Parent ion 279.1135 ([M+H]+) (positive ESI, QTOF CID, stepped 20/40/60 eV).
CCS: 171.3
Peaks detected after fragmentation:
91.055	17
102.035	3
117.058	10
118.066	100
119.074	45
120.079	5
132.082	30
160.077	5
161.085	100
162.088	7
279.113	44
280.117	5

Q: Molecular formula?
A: C17H14N2O2
Q: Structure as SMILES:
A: N#Cc1ccc(OCC(=O)N2CCc3ccccc32)cc1
